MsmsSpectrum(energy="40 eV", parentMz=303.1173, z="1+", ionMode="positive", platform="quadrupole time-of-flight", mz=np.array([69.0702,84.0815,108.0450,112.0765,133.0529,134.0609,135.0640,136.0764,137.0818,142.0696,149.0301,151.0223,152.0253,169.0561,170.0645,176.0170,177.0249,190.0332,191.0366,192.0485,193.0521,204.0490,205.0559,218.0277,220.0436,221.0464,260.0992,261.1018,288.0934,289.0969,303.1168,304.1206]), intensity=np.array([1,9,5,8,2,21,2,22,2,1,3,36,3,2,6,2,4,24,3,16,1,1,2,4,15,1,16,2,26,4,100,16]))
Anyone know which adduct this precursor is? [M+H]+. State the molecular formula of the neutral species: C16H18N2O2S. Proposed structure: COc1ccc(-c2ncc(C(=O)N3CCCCC3)s2)cc1.
